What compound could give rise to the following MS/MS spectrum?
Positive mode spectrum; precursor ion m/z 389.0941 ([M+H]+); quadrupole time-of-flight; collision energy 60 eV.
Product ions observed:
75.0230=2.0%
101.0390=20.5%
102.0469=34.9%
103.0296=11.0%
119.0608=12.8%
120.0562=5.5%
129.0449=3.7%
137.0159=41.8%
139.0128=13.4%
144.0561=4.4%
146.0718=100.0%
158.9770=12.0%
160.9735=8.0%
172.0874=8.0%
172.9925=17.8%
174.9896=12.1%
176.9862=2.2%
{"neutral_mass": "388.0858", "precursor_ion": "C19H19Cl2N4O+", "fragments": "172.9925 C8H7Cl2+, 146.0718 C8H8N3+, 137.0159 C8H6Cl+, 102.0469 C8H6+, 101.0390 C8H5+", "formula": "C19H18Cl2N4O", "rdbe": "12", "groups": "amide, nitrile, benzene ring, pyridine, piperazine, aryl chloride", "smiles": "N#Cc1ccnc(N2CCN(C(=O)CCc3cccc(Cl)c3Cl)CC2)c1"}
